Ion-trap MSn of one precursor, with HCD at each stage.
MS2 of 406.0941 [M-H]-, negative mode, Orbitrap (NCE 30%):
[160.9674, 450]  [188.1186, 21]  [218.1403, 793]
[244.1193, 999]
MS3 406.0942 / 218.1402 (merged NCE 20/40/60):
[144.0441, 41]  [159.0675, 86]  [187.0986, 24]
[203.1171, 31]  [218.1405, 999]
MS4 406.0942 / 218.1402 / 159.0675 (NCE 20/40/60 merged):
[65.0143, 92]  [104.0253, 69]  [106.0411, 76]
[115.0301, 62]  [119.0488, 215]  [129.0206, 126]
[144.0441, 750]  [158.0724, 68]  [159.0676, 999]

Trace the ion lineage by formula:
C17H18Cl2N7O-, minus C6H2Cl2N2O gives C11H16N5-, minus C3H9N gives C8H7N4-
{"formula": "C17H19Cl2N7O", "class": "Organoheterocyclic compounds > Pyrazolopyridines", "smiles": "N(NC(=O)Nc1cc(Cl)nc(Cl)c1)c1cc(C(C)C)c2c(C)nn(C)c2n1"}
